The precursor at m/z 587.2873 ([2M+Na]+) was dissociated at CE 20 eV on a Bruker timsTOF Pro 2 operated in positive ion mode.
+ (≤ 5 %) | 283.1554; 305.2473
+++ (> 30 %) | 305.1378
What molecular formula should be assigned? C16H18N4O. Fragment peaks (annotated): 305.1378 C16H18N4NaO+.
